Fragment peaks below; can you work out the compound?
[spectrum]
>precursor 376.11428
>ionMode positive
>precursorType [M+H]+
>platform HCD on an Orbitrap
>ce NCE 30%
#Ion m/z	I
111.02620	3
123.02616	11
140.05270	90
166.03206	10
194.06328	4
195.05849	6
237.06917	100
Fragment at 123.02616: C7H7S+. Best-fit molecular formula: C18H21N3O2S2. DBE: 10. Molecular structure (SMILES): O=C(CCNC(=O)N1CCc2sccc2C1)N1CCc2sccc2C1.
